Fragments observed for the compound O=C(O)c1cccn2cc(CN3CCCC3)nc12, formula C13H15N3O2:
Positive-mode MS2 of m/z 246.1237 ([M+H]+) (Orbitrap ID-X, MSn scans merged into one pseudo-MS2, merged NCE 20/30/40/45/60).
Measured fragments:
84.0805   36 <C5H10N+>
104.0494   59
131.0603   68 <C8H7N2+>
135.0552   19 <C7H7N2O+>
146.0474   18 <C8H6N2O+>
163.0501   65 <C8H7N2O2+>
175.0502   64 <C9H7N2O2+>
246.1236   100 <C13H16N3O2+>
